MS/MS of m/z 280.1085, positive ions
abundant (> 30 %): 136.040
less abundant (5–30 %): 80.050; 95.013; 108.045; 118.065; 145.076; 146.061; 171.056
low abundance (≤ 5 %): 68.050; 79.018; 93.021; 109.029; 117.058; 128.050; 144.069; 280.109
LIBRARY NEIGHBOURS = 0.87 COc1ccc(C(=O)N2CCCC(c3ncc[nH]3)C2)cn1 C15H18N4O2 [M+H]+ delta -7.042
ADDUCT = [M+H]+
FORMULA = C16H13N3O2
PRECURSOR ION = C16H14N3O2+
FRAGMENTS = 171.056 C10H7N2O+, 145.076 C9H9N2+, 136.040 C7H6NO2+, 108.045 C6H6NO+, 80.050 C5H6N+
RDBE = 12
SMILES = COc1ccc(C(=O)Nc2cncc3ccccc23)cn1
INSTRUMENT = Bruker timsTOF Pro 2
COLLISION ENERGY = 40 eV
CCS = 167.4
